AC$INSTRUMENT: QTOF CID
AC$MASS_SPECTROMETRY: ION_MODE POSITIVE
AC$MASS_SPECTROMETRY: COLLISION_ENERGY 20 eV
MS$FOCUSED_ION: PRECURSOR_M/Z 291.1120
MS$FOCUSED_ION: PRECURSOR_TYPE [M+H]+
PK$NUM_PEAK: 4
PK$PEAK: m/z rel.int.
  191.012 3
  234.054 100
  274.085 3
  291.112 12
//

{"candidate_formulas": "C13H14F4N2O (+1.7 ppm), C11H11FN8O (+2.5 ppm), C13H20ClFN2S (+9.5 ppm); 38 CHNOPSFCl formulas within 10 ppm", "formula": "C13H14F4N2O", "groups": "amide, secondary amine, benzene ring, trifluoromethyl, aryl fluoride", "name": "N-[2-(cyclopropylamino)ethyl]-2-fluoro-3-(trifluoromethyl)benzamide", "smiles": "c1(C(=O)NCCNC2CC2)cccc(C(F)(F)F)c1F"}
